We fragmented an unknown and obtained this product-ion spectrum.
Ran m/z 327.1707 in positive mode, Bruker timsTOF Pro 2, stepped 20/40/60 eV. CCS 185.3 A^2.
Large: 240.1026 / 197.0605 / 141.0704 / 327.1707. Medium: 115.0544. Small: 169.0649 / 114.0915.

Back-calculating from [M+H]+, 327.1707 - 1.0073 yields a neutral mass of 326.1634 Da.
At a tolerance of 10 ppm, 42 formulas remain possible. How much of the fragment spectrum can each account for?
C12H22N8OS -0.9 ppm, 98%
C19H22N2O3 +1.2 ppm, 100%
C12H19FN8O2 +5.9 ppm, 98%
Parsimony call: C19H22N2O3 (+1.2 ppm, RDBE 10) beats C12H22N8OS, which covers the fragments equally but needs more heteroatom kinds.
Proposed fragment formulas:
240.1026 C15H14NO2+, loss of morpholine (C4H9NO)
197.0605 C13H9O2+, loss of C6H14N2O
169.0649 C12H9O+, loss of C7H14N2O2
141.0704 C11H9+, loss of C8H14N2O3
The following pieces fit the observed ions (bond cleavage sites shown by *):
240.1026 *CCNC(=O)c1ccc(Oc2ccccc2)cc1
197.0605 *C(=O)c1ccc(Oc2ccccc2)cc1
169.0649 *c1ccc(Oc2ccccc2)cc1
Note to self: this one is N1(CCNC(=O)c2ccc(Oc3ccccc3)cc2)CCOCC1, C19H22N2O3.
Isomers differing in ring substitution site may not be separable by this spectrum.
